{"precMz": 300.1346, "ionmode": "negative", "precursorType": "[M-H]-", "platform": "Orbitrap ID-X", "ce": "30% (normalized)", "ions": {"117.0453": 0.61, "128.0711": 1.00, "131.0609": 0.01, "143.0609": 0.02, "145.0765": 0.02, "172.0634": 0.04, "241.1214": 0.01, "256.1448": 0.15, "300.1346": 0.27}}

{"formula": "C16H19N3O3", "groups": "carboxylic acid, amide, benzene ring, piperidine, imidazole", "smiles": "CC(C(=O)N1CCC(C(=O)O)CC1)n1cnc2ccccc21"}
